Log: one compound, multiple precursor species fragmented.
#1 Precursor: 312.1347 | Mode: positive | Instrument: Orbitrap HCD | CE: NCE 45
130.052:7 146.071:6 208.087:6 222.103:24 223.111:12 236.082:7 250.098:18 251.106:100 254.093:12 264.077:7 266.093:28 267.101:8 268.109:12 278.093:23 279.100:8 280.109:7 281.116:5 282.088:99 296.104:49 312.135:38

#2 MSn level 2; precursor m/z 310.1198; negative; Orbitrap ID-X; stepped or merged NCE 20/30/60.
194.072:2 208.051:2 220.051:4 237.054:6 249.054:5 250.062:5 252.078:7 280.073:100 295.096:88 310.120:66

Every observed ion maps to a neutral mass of 311.1274 from 312.1347 as [M+H]+, 311.1271 from 310.1198 as [M-H]-.
- Anyone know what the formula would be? C17H17N3O3
- Annotate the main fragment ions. from the [M-H]- precursor, 295.096 C16H13N3O3-; 280.073 C15H10N3O3-; 252.078 C14H10N3O2-; 250.062 C14H8N3O2-
- Translate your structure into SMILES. COc1cc(Nc2ncnc3ccccc23)cc(OC)c1OC
